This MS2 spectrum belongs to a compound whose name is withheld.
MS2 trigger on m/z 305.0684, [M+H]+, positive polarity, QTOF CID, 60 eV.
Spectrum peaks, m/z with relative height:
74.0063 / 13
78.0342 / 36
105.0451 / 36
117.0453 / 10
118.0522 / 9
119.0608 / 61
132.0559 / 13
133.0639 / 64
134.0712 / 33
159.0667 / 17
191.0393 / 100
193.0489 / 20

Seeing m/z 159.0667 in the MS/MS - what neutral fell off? C3H5F3OS
Which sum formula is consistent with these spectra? C11H11F3N4OS
Any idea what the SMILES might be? C(O)(CSc1nnc(-c2cccnc2)n1C)C(F)(F)F
